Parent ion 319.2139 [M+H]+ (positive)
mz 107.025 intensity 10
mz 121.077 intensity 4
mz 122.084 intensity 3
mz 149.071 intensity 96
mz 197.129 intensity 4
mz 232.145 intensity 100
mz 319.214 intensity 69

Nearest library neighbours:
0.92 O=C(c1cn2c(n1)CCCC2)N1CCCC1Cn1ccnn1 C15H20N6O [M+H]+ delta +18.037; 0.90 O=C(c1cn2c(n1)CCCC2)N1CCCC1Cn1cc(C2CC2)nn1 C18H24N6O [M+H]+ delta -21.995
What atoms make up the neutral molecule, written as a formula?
C17H26N4O2
Elemental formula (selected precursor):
C17H27N4O2+
Peak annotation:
232.145 C13H18N3O+; 197.129 C10H17N2O2+; 149.071 C8H9N2O+; 121.077 C7H9N2+; 107.025 C5H3N2O+
What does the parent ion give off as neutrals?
C4H9NO (morpholine) to 232.145
Which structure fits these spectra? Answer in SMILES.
O=C(c1cnc2n1CCCC2)N1CCCC1CN1CCOCC1
MS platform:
Bruker timsTOF Pro 2
Collision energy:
20/40/60 eV combined
